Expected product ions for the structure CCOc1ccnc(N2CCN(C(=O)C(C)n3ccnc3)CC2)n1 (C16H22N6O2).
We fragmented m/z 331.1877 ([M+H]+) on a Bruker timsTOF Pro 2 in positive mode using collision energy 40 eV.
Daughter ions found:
164.083   100 "C8H10N3O+", 138.066   91 "C6H8N3O+", 179.093   80 "C8H11N4O+", 207.124   73 "C10H15N4O+", 166.098   59 "C8H12N3O+", 136.051   58 "C6H6N3O+", 192.113   46 "C10H14N3O+", 235.155   21 "C12H19N4O+", 112.050   21, 181.108   20 "C8H13N4O+", 206.116   18, 162.066   18 "C8H8N3O+", 209.139   12 "C10H17N4O+", 140.081   11 "C6H10N3O+", 263.154   10, 152.082   9 "C7H10N3O+"
